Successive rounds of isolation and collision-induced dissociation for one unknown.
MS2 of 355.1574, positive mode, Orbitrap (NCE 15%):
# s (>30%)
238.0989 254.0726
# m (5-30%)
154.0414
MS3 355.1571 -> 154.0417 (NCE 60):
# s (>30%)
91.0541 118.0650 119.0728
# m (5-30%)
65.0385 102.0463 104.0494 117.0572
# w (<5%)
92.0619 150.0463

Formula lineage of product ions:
C21H24ClN2O+ -(C13H15NO)-> C8H9ClN+
{"adduct": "[M+H]+", "formula": "C21H23ClN2O", "class": "Organoheterocyclic compounds > Indoles and derivatives > Indoles", "smiles": "CC(C)CC(=O)NCC(c1ccccc1Cl)c1c[nH]c2ccccc12"}
